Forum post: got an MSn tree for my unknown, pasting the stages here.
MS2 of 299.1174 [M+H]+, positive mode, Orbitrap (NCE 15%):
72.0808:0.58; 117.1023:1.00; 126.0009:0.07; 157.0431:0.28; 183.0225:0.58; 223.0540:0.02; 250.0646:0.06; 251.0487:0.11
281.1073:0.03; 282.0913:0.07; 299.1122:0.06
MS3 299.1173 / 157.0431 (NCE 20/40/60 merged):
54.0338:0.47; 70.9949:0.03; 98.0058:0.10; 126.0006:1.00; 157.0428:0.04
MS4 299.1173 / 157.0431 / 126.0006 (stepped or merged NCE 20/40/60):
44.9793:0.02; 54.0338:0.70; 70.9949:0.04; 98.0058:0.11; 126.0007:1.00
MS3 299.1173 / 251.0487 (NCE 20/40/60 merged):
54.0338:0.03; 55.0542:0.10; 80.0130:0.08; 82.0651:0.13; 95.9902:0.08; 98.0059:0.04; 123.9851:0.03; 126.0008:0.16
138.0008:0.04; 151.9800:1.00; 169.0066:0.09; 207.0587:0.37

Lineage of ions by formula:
C12H19N4O3S+, minus C6H10N2O2 gives C6H9N2OS+, minus CH5N gives C5H4NOS+
C12H19N4O3S+, minus CH8N2 gives C11H11N2O3S+
{"formula": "C12H18N4O3S", "smiles": "CNC(=O)c1ccsc1NC(=O)NC(C(N)=O)C(C)C"}
